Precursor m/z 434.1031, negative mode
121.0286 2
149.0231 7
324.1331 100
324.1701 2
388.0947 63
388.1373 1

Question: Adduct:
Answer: [M+HCOO]-
Question: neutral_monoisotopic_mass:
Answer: 389.1045
Question: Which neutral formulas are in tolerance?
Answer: C18H19N3O5S (+0.9 ppm), C12H25Cl2N5O3S (-1.6 ppm), C12H22Cl2FN5O4 (+4.1 ppm); 72 CHNOPSFCl formulas within 5 ppm
Question: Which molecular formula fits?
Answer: C18H19N3O5S
Question: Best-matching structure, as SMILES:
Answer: CC1Oc2ccccc2OC1C(=O)Nc1ccc2c(c1)N(C)S(=O)(=O)N2C
Question: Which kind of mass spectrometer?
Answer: Orbitrap ID-X
Question: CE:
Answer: 15% (normalized)
